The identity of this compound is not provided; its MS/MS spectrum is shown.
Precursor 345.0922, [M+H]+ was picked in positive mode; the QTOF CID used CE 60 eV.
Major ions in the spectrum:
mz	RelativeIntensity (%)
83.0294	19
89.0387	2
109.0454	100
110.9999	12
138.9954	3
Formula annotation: C17H14ClFN4O. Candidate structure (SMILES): Cc1c(NC(=O)c2cccc(Cl)c2)nnn1Cc1ccccc1F.
